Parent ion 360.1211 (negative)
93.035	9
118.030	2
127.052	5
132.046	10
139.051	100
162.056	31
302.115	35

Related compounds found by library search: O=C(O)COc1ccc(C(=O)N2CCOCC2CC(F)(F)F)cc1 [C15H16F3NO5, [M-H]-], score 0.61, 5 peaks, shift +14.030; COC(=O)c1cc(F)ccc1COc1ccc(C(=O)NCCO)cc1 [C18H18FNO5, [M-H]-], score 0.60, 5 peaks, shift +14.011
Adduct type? [M-H]-
Determine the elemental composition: C17H19N3O6
Peak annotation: 302.115 C15H16N3O4-; 162.056 C9H8NO2-; 139.051 C6H7N2O2-; 132.046 C8H6NO-; 127.052 C5H7N2O2-; 93.035 C6H5O-
Molecular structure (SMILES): CCN1C(=O)C2CN(C(=O)c3ccc(OCC(=O)O)cc3)CCN2C1=O
Putative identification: 2-(4-{2-ethyl-1,3-dioxo-octahydroimidazo[1,5-a]pyrazine-7-carbonyl}phenoxy)acetic acid
Instrument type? Bruker timsTOF Pro 2
Collision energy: 40 eV
Collision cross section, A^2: 197.9
